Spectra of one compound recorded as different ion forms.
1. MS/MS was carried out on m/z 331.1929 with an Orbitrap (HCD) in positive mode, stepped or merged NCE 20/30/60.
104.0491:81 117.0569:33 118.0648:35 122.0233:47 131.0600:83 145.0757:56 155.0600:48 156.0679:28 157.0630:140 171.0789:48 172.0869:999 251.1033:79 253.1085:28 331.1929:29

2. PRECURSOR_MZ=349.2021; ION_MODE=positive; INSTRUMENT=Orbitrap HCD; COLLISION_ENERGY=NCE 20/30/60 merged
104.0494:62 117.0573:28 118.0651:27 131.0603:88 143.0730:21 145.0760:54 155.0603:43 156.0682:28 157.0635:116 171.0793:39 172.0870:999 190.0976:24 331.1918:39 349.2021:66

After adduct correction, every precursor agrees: 348.1962 from 331.1929 as [M+H-H2O]+, 348.1948 from 349.2021 as [M+H]+.
{"formula": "C21H24N4O", "fragments": "from the [M+H-H2O]+ precursor, 172.0869 C10H10N3+; 171.0789 C10H9N3+; 157.0630 C9H7N3+; 155.0600 C10H7N2+; 104.0491 C7H6N+", "smiles": "Cn1cc(CNCC2(O)CCCc3ccccc32)c(-c2ccncc2)n1"}
